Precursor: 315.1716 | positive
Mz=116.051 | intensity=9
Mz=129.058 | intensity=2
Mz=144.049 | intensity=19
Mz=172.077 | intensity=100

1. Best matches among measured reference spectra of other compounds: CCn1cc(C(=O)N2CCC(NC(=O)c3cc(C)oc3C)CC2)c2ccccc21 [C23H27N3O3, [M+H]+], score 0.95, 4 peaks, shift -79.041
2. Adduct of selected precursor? [M+H]+
3. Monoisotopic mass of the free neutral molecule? 314.1630
4. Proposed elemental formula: C18H22N2O3
5. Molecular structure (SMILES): CCn1cc(C(=O)N(CC(C)C(=O)O)C2CC2)c2ccccc21
6. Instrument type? Bruker timsTOF Pro 2
7. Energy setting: 20/40/60 eV combined
